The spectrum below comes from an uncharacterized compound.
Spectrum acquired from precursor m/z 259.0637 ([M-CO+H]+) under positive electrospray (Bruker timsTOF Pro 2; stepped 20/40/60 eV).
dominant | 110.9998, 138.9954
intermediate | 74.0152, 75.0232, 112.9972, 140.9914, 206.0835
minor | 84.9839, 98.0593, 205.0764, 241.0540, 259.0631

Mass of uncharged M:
286.0509
Which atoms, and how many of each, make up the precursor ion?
C14H12ClN2O+
Assign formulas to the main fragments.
206.0835 C14H10N2+; 138.9954 C7H4ClO+; 110.9998 C6H4Cl+; 75.0232 C6H3+; 74.0152 C6H2+
Annotate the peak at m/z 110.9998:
C6H4Cl+
From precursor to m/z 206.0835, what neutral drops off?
ClH2O
Predicted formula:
C15H11ClN2O2
What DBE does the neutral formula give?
11
Which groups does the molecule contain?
amide, lactam, benzene ring, aryl chloride
Inferred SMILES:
O=C1CN(C(=O)c2ccc(Cl)cc2)c2ccccc2N1
